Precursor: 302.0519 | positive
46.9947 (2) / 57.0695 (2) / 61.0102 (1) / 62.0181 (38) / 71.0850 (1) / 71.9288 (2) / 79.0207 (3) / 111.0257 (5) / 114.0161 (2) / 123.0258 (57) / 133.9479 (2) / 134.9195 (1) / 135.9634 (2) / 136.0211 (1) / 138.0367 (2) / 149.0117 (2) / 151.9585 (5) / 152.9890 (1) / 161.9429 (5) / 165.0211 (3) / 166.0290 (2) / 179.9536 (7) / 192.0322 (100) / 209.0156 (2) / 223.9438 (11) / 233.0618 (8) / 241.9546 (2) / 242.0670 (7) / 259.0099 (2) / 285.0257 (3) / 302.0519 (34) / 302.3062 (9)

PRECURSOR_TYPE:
[M+H]+
Proposed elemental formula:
C15H12ClN3S
Interpreted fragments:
192.0322 C9H7ClN3+; 123.0258 C7H7S+; 111.0257 C6H7S+
In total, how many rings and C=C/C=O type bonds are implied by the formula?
11
Write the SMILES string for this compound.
C1Cc2sccc2CN1c1cnc2cc(Cl)ccc2n1
What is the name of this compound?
6-chloro-2-{4H,5H,6H,7H-thieno[3,2-c]pyridin-5-yl}quinoxaline
Instrument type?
Orbitrap ID-X
Energy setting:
NCE 30%
